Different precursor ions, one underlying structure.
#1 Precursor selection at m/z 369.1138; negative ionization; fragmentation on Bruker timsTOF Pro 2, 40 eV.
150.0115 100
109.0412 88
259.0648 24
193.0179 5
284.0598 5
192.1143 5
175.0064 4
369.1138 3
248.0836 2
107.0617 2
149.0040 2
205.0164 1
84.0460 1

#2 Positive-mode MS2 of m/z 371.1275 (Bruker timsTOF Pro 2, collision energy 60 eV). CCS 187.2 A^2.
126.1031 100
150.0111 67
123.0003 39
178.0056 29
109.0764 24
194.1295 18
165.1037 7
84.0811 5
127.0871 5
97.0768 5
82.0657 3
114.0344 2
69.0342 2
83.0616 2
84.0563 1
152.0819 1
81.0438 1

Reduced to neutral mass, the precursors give 370.1211 from 369.1138 as [M-H]-, 370.1202 from 371.1275 as [M+H]+.
formula	C19H19ClN4O2
fragments	from the [M-H]- precursor, 259.0648 C14H12ClN2O-, 193.0179 C9H6ClN2O-, 192.1143 C10H14N3O-, 150.0115 C8H5ClN-, 109.0412 C5H5N2O-
smiles	n1oc(C2CC2)nc1C1CCCN(C(=O)c2[nH]c3ccccc3c2Cl)C1
name	3-chloro-2-[3-(5-cyclopropyl-1,2,4-oxadiazol-3-yl)piperidine-1-carbonyl]-1H-indole
